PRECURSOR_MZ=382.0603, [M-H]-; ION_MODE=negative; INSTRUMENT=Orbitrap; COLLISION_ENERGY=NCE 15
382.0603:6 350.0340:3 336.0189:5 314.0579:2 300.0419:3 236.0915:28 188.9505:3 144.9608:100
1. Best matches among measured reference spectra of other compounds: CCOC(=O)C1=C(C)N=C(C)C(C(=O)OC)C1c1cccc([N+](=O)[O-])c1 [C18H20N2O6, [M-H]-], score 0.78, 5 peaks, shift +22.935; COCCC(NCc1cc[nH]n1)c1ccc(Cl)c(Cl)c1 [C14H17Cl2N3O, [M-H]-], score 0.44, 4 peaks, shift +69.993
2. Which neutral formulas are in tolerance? C9H14F5N5O4S (-2.8 ppm), C18H19Cl2NO4 (-4.0 ppm), C12H11ClFN9O3 (+4.8 ppm); 80 CHNOPSFCl formulas within 5 ppm
3. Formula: C18H19Cl2NO4
4. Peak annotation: 336.0189 C16H12Cl2NO3-, 236.0915 C12H14NO4-, 144.9608 C6H3Cl2-
5. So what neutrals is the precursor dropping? C2H6O (ethanol) to 336.0189
6. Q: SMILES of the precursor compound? CCOC(=O)C1=C(C)NC(C)=C(C(=O)OC)C1c1cccc(Cl)c1Cl
7. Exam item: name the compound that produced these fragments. felodipine
